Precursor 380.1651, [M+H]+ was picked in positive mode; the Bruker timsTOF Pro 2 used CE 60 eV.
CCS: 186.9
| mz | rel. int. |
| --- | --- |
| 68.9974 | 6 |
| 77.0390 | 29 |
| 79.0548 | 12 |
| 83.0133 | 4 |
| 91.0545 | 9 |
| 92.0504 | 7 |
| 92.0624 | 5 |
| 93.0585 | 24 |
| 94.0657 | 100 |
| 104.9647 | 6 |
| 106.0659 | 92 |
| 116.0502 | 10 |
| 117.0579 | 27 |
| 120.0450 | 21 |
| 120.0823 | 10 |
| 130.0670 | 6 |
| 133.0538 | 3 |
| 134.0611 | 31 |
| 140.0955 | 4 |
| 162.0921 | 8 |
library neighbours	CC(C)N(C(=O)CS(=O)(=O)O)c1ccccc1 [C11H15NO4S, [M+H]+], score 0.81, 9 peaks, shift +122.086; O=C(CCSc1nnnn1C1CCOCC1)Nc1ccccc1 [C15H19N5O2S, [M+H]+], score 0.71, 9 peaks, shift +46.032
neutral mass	379.1566
formula	C18H25N3O4S
precursor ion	C18H26N3O4S+
smiles	CC(C)N(C(=O)CS(=O)(=O)Cc1nc(C(C)(C)C)no1)c1ccccc1
name	2-[(3-tert-butyl-1,2,4-oxadiazol-5-yl)methanesulfonyl]-N-phenyl-N-(propan-2-yl)acetamide
